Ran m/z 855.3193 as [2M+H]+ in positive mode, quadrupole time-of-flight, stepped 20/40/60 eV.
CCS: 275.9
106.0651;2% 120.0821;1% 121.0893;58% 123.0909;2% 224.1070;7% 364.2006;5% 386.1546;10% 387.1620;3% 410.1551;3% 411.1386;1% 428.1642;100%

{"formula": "C22H25N3O4S", "fragments": "428.1642 C22H26N3O4S+, 121.0893 C8H11N+", "groups": "amide; lactam; aniline nitrogen; sulfonamide; benzene ring; pyrrolidine", "smiles": "Cc1ccc(NS(=O)(=O)c2ccc(C(=O)N3C4CCC3CC(=O)NC4)cc2)cc1C", "name": "N-(3,4-dimethylphenyl)-4-{4-oxo-3,9-diazabicyclo[4.2.1]nonane-9-carbonyl}benzene-1-sulfonamide"}
